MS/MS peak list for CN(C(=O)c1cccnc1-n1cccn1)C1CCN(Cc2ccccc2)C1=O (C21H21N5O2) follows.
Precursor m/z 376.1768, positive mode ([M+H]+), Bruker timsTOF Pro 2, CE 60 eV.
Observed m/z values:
172.0513[100] 117.0457[31] 144.0564[11] 145.0419[11] 90.0348[6] 116.0502[5] 78.0349[3] 89.0398[3] 146.0376[2] 103.0300[2]
Collision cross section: 186.8
